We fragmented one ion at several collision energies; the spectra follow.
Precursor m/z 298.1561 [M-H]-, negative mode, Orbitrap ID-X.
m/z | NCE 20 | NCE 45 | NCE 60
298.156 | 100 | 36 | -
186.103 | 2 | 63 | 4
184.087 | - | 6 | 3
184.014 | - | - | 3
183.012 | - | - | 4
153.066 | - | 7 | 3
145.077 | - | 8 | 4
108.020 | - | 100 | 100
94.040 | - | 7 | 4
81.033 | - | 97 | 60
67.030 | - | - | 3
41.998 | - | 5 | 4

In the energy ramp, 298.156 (C17H20N3O2-) starts as the base peak and 108.020 (C4H2N3O-) ends as it.
{"formula": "C17H21N3O2", "smiles": "Cc1cccc(Cn2nccc2NC(=O)C2CCOCC2)c1"}
